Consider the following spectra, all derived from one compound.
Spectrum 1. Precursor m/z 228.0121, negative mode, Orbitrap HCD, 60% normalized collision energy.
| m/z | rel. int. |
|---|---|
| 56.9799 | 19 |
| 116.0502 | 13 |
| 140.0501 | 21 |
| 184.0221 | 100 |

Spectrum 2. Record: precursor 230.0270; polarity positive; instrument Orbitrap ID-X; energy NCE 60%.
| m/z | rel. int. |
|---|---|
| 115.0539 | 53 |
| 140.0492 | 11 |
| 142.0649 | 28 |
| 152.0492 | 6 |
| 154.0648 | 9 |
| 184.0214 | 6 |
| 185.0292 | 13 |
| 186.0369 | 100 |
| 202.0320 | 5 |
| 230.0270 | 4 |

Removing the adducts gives 229.0194 from 228.0121 as [M-H]-, 229.0197 from 230.0270 as [M+H]+.
FORMULA: C12H7NO2S
FRAGMENTS: from the [M-H]- precursor, 184.0221 C11H6NS-
SMILES: c1c2ccccc2nc2sc(C(=O)O)cc12
